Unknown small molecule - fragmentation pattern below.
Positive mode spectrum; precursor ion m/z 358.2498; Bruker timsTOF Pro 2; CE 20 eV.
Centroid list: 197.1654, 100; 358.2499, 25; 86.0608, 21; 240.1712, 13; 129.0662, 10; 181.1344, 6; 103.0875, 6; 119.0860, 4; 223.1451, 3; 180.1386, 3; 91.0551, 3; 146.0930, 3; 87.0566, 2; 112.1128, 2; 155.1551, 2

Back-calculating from [M+H]+, 358.2498 - 1.0073 yields a neutral mass of 357.2425 Da.
We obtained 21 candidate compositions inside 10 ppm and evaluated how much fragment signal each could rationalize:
C18H32FN3O3 -0.7 ppm, 99%
C21H31N3O2 +2.5 ppm, 99%
C14H28FN9O +6.8 ppm, 90%
C18H35N3O2S -6.9 ppm, 99%
Tied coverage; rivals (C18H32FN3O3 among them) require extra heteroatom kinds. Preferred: C21H31N3O2, +2.5 ppm, RDBE 8.
Annotated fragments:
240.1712 C12H22N3O2+, loss of C9H10
197.1654 C11H21N2O+, loss of C10H11NO
181.1344 C10H17N2O+, loss of C11H15NO
129.0662 C5H9N2O2+, loss of C16H23N
119.0860 C9H11+, loss of C12H21N3O2
86.0608 C4H8NO+, loss of C17H24N2O
Interpreted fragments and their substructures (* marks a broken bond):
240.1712 *NC(=O)N1CCN(C(C)=O)C2(CCCCC2)C1
197.1654 *N1CCN(C(C)=O)C2(CCCCC2)C1
119.0860 *C(CC)c1ccccc1
Match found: C21H31N3O2 / N(C(=O)N1CCN(C(C)=O)C2(CCCCC2)C1)C(CC)c1ccccc1
